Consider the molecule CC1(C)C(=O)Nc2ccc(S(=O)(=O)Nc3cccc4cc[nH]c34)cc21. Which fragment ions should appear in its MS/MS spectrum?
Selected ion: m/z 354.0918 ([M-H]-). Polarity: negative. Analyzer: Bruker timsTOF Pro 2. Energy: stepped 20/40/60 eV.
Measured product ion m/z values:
ABUNDANT (over 30%) | 354.0921, 160.0772, 224.0388
LESS ABUNDANT (5 to 30%) | 145.0533
CCS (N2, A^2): 181.9
